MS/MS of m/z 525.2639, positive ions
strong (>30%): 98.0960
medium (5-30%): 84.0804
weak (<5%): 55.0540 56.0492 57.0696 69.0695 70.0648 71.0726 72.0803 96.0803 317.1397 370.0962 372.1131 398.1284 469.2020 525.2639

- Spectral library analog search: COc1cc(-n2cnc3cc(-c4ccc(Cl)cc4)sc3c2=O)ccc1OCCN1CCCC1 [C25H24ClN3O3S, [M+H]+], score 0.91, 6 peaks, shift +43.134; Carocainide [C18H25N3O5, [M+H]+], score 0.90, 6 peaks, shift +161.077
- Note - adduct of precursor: [M+H]+
- Formulas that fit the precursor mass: C27H36N6O3S (-0.6 ppm), C16H36ClF3N10O4 (+0.9 ppm), C26H37F5O5 (+1.0 ppm), C24H43ClF2N4S2 (-3.7 ppm); 143 CHNOPSFCl formulas within 5 ppm
- what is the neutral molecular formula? C27H36N6O3S
- Top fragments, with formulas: 98.0960 C6H12N+, 84.0804 C5H10N+, 56.0492 C3H6N+
- Canonical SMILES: S(=O)(=O)(NC(C)(C)C)c1cccc(Nc2nc(Nc3ccc(OCCN4CCCC4)cc3)ncc2C)c1
- State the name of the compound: Fedratinib
- Which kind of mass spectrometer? Orbitrap ID-X
- Collision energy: NCE 45%
